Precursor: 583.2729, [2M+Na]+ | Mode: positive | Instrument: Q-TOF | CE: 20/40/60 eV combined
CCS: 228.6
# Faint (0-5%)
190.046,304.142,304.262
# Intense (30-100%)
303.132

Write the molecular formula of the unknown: C14H20N2O4
Determine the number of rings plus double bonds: 6
